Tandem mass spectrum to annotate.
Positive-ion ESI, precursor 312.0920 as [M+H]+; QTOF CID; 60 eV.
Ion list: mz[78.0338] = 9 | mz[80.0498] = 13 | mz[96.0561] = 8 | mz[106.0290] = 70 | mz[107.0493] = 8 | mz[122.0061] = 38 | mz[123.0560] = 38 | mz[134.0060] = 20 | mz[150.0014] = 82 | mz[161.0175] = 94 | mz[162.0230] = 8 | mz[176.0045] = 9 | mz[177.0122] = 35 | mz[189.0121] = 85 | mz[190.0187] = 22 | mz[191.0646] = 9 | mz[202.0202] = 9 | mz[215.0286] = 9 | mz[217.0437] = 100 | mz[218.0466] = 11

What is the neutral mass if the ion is [M+H]+? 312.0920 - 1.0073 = 311.0847 Da.
Taking C15H13N5OS from the 54 candidates at 10 ppm (+2.1 ppm error, RDBE 12).
Top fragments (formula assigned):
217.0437 C11H9N2OS+, loss of C4H5N3
189.0121 C9H5N2OS+, loss of C6H9N3
177.0122 C8H5N2OS+, loss of C7H9N3
161.0175 C8H5N2S+, loss of C7H9N3O
134.0060 C7H4NS+, loss of C8H10N4O
Substructure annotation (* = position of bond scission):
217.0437 *C(=O)Nc1ccc2nc(C3CC3)sc2c1
177.0122 *C(=O)Nc1ccc2nc(*)sc2c1
134.0060 *c1ccc2nc(*)sc2c1
Output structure Nc1nccnc1C(=O)Nc1ccc2nc(C3CC3)sc2c1, formula C15H13N5OS.
